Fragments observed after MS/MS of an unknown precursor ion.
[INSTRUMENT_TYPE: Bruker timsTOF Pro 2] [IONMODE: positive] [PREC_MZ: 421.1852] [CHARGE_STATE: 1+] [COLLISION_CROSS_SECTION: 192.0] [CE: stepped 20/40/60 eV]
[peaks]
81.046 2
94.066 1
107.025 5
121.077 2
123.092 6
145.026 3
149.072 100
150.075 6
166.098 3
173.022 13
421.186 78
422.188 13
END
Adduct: [M+H]+
Formula: C21H23F3N4O2
Smiles: C1CCn2c(C(=O)NC3CCN(C(=O)c4ccccc4C(F)(F)F)CC3)cnc2C1
Name: N-{1-[2-(trifluoromethyl)benzoyl]piperidin-4-yl}-5H,6H,7H,8H-imidazo[1,2-a]pyridine-3-carboxamide
